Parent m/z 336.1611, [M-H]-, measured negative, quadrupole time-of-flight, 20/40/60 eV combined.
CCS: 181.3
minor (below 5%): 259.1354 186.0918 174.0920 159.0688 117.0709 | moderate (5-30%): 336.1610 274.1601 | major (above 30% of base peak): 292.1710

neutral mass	337.1678
formula	C21H23NO3
fragments	292.1710 C20H22NO-, 274.1601 C20H20N-, 174.0920 C11H12NO-
neutral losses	CO2 (carbon dioxide) to 292.1710
groups	lactone; amide; benzene ring
smiles	CCc1cccc(CC)c1NC(=O)C1(C)Cc2ccccc2C(=O)O1
